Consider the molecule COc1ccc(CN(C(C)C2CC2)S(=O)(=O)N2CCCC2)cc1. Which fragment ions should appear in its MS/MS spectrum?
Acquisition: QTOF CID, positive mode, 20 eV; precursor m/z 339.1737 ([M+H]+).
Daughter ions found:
- (121.065 1000)
- (163.054 166)
- (231.116 26)
- (271.111 69)
